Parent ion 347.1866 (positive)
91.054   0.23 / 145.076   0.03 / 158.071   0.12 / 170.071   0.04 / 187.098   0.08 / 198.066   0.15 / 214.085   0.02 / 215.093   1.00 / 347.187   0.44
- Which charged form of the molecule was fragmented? [M+H]+
- Formula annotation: C21H22N4O
- Translate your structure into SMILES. CC(CCc1ccccc1)N1CC(O)=C(c2nc3ccccc3[nH]2)C1=N
- Instrument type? Orbitrap ID-X
- CE: 45% (normalized)
